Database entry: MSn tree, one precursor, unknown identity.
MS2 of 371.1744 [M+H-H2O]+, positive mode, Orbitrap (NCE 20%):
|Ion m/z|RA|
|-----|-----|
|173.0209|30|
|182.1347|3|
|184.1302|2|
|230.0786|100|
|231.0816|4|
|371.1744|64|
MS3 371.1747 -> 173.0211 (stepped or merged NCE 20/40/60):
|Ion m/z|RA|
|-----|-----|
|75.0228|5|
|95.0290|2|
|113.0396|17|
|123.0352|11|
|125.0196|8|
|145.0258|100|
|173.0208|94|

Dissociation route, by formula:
C17H23BF3N2O3+ -(C9H19BN2O2)-> C8H4F3O+
1. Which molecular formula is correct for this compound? C17H24BF3N2O4
2. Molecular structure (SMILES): CC(C)CC(NC(=O)C(C)(C)NC(=O)c1ccccc1C(F)(F)F)B(O)O
